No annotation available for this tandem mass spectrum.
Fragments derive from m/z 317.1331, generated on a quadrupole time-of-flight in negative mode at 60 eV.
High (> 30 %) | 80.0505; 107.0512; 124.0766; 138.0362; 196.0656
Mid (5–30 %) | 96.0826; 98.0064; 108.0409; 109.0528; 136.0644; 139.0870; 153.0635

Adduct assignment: [M-H]-
What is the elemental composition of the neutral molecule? C17H22N2O2S
Annotation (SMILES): Cc1cnc(C(C)NC(=O)C(C)(C)Cc2ccc(O)cc2)s1
